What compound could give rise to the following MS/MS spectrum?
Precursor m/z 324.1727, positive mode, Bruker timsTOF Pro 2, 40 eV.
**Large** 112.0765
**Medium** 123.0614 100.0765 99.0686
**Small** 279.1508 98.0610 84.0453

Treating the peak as [M+H]+ leaves a neutral of 324.1727 - 1.0073 = 323.1654 Da.
Elemental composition C16H22FN3O3 (+2.8 ppm, RDBE 7), picked from 30 formulas within 10 ppm.
Annotated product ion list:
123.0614 C8H8F+, loss of C8H15N3O3
112.0765 C6H10NO+, loss of C10H13FN2O2
100.0765 C5H10NO+, loss of C11H13FN2O2; methylene-morpholinium
99.0686 C5H9NO+, loss of C11H14FN2O2
Q: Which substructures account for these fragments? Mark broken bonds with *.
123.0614 *Cc1ccc(C)c(F)c1
112.0765 *CN1CCOC(C)C1*
100.0765 *C1C(C)OCCN1*
99.0686 *C1C(C)OCCN1*
Confirmed: Cc1ccc(CNC(=O)CN2CCOC(C)C2C(N)=O)cc1F (C16H22FN3O3).
